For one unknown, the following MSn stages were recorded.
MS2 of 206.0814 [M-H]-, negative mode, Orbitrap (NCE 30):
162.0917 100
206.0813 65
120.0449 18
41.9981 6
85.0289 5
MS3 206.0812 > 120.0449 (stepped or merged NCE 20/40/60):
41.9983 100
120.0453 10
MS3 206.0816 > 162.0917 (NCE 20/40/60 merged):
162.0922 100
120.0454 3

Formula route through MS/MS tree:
C11H12NO3- -(C4H6O2)-> C7H6NO-
C11H12NO3- -(CO2)-> C10H12NO-
Q: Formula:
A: C11H13NO3
Q: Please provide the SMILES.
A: OC(=O)C(C)(C)NC(=O)c1ccccc1
Q: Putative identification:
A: N-benzoyl-2-methylalanine
